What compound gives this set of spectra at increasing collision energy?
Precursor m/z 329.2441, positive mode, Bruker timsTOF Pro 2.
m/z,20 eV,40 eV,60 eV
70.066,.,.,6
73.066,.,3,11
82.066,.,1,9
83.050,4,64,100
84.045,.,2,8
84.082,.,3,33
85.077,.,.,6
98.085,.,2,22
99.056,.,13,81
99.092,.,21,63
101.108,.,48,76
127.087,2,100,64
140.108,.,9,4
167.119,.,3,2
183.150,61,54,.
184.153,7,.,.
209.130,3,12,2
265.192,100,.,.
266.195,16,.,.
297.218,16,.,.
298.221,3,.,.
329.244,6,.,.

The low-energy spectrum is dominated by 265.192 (C15H25N2O2+), the high-energy spectrum by 83.050 (C5H7O+).
{"adduct": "[M+H]+", "formula": "C17H32N2O4", "smiles": "COC(C)(C)CC(=O)N1CCCN(C(=O)CC(C)(C)OC)CC1"}
